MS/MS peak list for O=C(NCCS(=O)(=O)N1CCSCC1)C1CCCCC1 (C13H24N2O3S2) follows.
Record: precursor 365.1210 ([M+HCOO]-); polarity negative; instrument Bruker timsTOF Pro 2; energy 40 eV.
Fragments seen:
intense, > 30 %: 165.9994 [C4H8NO2S2-] 259.1115 [C11H19N2O3S-] | moderate, 5–30 %: 105.9963 [C2H4NO2S-]
